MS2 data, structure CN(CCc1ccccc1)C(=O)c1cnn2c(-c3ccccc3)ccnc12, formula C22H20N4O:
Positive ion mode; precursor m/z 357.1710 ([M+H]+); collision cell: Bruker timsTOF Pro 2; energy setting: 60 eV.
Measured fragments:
- above 30% of base peak: 140.0502	167.0612	194.0717 [C12H8N3+]	222.0664 [C13H8N3O+]
- 5-30%: 77.0388 [C6H5+]	103.0546 [C8H7+]	115.0550 [C9H7+]	128.0502 [C9H6N+]	153.0456	155.0614	193.0641
